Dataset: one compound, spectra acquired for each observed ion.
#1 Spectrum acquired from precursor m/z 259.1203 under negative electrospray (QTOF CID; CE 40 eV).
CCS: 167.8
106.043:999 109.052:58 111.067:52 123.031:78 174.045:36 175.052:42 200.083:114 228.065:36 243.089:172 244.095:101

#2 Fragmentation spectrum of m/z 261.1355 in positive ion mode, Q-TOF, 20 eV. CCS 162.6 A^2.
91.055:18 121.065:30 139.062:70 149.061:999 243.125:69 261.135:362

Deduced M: 260.1276 from 259.1203 as [M-H]-, 260.1282 from 261.1355 as [M+H]+.
formula: C13H16N4O2
fragments: from the [M+H]+ precursor, 243.125 C13H15N4O+, 149.061 C9H9O2+, 139.062 C5H7N4O+
smiles: COc1cc(C(=O)Nc2nc(C)nn2C)ccc1C
